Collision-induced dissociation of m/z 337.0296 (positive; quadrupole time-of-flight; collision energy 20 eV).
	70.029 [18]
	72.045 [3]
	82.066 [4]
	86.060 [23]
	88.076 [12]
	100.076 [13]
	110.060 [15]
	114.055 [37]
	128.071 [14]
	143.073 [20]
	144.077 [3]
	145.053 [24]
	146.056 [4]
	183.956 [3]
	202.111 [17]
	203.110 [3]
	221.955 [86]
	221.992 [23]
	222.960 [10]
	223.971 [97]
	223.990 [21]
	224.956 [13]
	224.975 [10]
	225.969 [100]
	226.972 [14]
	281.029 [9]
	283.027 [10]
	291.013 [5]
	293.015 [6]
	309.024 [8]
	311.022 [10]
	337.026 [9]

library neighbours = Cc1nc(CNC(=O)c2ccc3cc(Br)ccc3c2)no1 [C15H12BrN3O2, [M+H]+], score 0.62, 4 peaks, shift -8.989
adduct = [M+H]+
formula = C13H13BrN4O2
fragments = 145.053 C7H5N4+; 114.055 C5H8NO2+; 100.076 C5H10NO+; 86.060 C4H8NO+; 70.029 C3H4NO+
diagnostic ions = 100.076 = methylene-morpholinium
smiles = O=C(c1cn(-c2cccc(Br)c2)nn1)N1CCOCC1
